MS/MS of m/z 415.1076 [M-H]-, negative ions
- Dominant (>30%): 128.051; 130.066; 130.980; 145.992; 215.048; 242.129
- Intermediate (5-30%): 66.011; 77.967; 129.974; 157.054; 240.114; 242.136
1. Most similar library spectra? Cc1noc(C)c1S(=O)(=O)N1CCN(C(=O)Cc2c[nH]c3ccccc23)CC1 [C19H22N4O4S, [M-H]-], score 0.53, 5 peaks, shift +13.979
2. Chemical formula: C19H20N4O5S
3. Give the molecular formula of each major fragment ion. 242.129 C14H16N3O-, 240.114 C14H14N3O-, 215.048 C8H11N2O3S-, 145.992 C4H4NO3S-, 130.980 C4H3O3S-, 130.066 C9H8N-, 128.051 C9H6N-, 77.967 NO2S-
4. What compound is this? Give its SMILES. C1CN(C(=O)Cc2c[nH]c3ccccc23)CCN1S(=O)(=O)c1ccc(C(N)=O)o1
5. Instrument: Bruker timsTOF Pro 2
6. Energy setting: 60 eV
7. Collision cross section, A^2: 184.3
